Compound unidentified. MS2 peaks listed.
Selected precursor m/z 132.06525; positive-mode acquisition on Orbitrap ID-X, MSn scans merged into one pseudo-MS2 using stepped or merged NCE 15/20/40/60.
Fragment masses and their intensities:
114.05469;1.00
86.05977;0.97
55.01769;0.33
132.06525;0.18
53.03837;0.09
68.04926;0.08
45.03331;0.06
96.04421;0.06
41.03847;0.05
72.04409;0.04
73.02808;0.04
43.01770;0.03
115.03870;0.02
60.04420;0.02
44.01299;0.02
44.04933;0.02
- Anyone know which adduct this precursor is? [M+H]+
- What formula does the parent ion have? C5H10NO3+
- Which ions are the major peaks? 114.05469 C5H8NO2+, 86.05977 C4H8NO+, 55.01769 C3H3O+
- Suggest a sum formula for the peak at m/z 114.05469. C5H8NO2+
- Formula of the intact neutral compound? C5H9NO3
- What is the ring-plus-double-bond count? 2
- Identify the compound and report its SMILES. NCC(=O)CCC(=O)O
- What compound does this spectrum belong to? 5-Aminolevulinic acid
- What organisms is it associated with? Phaseolus vulgaris, Homo sapiens, Escherichia coli
